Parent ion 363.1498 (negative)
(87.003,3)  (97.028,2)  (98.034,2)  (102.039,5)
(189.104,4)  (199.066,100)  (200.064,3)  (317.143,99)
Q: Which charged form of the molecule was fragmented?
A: [M+HCOO]-
Q: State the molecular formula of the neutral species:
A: C16H22N4OS
Q: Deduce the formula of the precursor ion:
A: C17H23N4O3S-
Q: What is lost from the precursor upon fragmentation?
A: CH2O2 (formic acid from the adduct) to 317.143
Q: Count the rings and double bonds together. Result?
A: 8
Q: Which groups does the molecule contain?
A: urea; benzene ring
Q: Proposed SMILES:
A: Cc1ccccc1CCNC(=O)NCc1nnc(C(C)C)s1
Q: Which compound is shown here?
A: 1-[2-(2-methylphenyl)ethyl]-3-{[5-(propan-2-yl)-1,3,4-thiadiazol-2-yl]methyl}urea
Q: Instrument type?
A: Bruker timsTOF Pro 2
Q: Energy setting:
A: stepped 20/40/60 eV
Q: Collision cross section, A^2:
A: 194.5
